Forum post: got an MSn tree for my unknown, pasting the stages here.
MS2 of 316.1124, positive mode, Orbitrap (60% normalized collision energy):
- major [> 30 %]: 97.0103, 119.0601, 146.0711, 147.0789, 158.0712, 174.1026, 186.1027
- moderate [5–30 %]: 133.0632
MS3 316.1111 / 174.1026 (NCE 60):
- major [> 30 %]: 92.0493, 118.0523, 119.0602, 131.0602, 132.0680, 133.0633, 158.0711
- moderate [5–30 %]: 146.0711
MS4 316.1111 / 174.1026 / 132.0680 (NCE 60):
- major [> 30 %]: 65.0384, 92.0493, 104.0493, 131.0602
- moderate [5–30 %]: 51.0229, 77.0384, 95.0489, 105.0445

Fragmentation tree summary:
C16H18N3O2S+, minus C6H6O2S gives C10H12N3+, minus C2H4N gives C8H8N2+
1. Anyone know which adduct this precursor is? [M+H]+
2. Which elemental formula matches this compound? C16H17N3O2S
3. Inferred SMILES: O=C(Cn1c(NCCCO)nc2ccccc21)c1cccs1
4. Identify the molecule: 2-{2-[(3-hydroxypropyl)amino]-1H-benzimidazol-1-yl}-1-(2-thienyl)ethanone
